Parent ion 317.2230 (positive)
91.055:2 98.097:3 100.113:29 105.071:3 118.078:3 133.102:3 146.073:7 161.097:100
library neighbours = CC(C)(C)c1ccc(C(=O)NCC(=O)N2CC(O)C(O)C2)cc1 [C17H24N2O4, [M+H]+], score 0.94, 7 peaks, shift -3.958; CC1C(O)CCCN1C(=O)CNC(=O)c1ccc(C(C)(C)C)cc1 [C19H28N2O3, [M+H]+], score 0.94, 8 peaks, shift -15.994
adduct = [M+H]+
formula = C19H28N2O2
rdbe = 7
smiles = CC(C)(C)c1ccc(C(=O)NCC(=O)N2CCCCCC2)cc1
instrument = Bruker timsTOF Pro 2
collision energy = 40 eV
ccs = 188.5
